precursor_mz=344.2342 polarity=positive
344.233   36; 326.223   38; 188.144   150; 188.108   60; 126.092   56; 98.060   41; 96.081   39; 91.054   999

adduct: [M+H]+
candidate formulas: C12H31ClFN7O (+1.9 ppm), C20H29N3O2 (+2.8 ppm), C13H26FN9O (+7.3 ppm), C15H27F2N7 (-7.8 ppm); 20 CHNOPSFCl formulas within 10 ppm
formula: C20H29N3O2
precursor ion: C20H30N3O2+
smiles: CN(CC1CCCCN1Cc1ccccc1)C(=O)C1CCCC(=O)N1
instrument: Bruker timsTOF Pro 2
collision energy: 40 eV
ccs: 182.0
